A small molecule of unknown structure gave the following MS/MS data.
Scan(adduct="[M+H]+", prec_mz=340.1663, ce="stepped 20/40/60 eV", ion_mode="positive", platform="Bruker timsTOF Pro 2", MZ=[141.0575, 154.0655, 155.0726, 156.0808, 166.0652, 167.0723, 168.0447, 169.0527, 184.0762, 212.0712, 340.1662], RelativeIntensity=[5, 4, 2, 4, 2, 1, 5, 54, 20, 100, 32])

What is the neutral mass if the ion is [M+H]+? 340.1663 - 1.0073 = 339.1590 Da.
A 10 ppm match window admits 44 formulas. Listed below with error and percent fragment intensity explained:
C19H21N3O3 +2.2 ppm, 96%
C10H26N7O2PS -4.7 ppm, 92%
C12H18FN9O2 +6.7 ppm, 95%
With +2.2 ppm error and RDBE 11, C19H21N3O3 fits the fragments better than the alternatives.
What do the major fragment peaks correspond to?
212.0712 C13H10NO2+, loss of C6H12N2O
184.0762 C12H10NO+, loss of C7H12N2O2
169.0527 C11H7NO+, loss of C8H15N2O2
168.0447 C11H6NO+, loss of C8H16N2O2
141.0575 C10H7N+, loss of C9H15N2O3
Suggested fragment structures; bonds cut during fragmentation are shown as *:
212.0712 *C(=O)c1ccc(OC)c(-c2ccccn2)c1
184.0762 *c1ccc(OC)c(-c2ccccn2)c1
169.0527 *Oc1ccc(*)cc1-c1ccccn1
168.0447 *Oc1ccc(*)cc1-c1ccccn1
Pretty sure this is c1ccc(-c2cc(C(=O)N3CC(C)C(C(N)=O)C3)ccc2OC)nc1 - formula checks out as C19H21N3O3.
